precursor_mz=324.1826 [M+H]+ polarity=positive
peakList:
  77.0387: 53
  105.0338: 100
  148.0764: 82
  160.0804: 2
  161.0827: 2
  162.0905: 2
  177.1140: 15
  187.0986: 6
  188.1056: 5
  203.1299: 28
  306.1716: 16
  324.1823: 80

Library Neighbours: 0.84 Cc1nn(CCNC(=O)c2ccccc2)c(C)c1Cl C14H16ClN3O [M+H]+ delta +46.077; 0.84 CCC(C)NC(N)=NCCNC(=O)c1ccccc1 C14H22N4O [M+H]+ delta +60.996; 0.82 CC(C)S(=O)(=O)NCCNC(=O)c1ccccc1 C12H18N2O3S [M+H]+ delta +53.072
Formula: C18H21N5O
Fragments: 306.1716 C18H20N5+; 203.1299 C11H15N4+; 148.0764 C9H10NO+; 105.0338 C7H5O+; 77.0387 C6H5+
Diagnostic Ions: 105.0338 = benzoyl, 77.0387 = phenyl
Rdbe: 11
Smiles: CCc1nnc(NCCNC(=O)c2ccccc2)c(C#N)c1CC
Instrument: Bruker timsTOF Pro 2
Collision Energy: 20/40/60 eV combined
Ccs: 184.4
